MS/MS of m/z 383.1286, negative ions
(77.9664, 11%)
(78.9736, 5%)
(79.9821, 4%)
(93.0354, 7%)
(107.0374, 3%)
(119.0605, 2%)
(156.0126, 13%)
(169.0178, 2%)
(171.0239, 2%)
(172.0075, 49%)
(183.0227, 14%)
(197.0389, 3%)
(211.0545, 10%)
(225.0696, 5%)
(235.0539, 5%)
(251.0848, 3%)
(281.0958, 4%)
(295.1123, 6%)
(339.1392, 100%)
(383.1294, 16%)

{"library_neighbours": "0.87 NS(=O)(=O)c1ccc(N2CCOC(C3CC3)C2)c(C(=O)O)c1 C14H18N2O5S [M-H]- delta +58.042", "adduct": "[M-H]-", "candidate_formulas": "C15H18F2N6O4 (+0.3 ppm), C17H24N2O6S (+1.0 ppm), C14H22F2N2O8 (+3.8 ppm), C11H22FN6O6P (+9.4 ppm); 128 CHNOPSFCl formulas within 10 ppm", "formula": "C17H24N2O6S", "neutral_losses": "CO2 (carbon dioxide) to 339.1392", "smiles": "CC1CC2(CCO1)CN(c1ccc(S(N)(=O)=O)cc1C(=O)O)CC(C)O2", "instrument": "Bruker timsTOF Pro 2", "collision_energy": "20/40/60 eV combined", "ccs": "192.6"}
